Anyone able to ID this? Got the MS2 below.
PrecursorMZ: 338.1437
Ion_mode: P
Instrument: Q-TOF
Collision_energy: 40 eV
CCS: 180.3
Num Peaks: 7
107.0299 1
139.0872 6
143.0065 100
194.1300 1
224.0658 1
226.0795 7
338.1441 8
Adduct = [M+H]+
Formula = C17H21ClFN3O
Smiles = c1(Cl)ccc(F)cc1CN1CCC(c2ccnn2CCO)CC1
